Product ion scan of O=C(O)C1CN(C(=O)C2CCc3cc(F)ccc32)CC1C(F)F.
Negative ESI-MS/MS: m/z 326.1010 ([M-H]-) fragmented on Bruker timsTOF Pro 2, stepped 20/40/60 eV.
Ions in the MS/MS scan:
160.0569 100
326.1008 74
262.1051 67
164.0530 41
133.0456 25
242.0988 13
286.0882 10
107.0369 10
